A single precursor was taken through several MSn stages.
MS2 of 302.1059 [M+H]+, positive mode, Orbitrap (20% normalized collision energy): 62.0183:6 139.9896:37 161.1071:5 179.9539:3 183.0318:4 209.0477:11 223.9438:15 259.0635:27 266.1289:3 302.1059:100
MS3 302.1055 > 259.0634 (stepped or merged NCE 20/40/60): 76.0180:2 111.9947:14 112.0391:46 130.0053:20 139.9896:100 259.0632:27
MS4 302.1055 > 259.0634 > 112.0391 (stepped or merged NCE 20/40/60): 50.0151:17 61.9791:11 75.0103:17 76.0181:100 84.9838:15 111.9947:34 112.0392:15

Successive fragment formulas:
C16H17ClN3O+ -(C2H5N)-> C14H12ClN2O+
Chemical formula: C16H16ClN3O. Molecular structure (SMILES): O=C(c1cccnc1Cl)N1CCN(c2ccccc2)CC1. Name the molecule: 1-(2-CHLORONICOTINOYL)-4-PHENYLPIPERAZINE.
